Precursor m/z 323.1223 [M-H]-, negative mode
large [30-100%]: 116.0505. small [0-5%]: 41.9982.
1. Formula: C19H20N2OS
2. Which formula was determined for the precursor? C19H19N2OS-
3. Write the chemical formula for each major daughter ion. 116.0505 C8H6N-
4. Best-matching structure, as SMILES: O=C(NCC1(c2ccsc2)CCCC1)c1cc2ccccc2[nH]1
5. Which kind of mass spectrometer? Orbitrap ID-X
6. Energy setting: NCE 60%
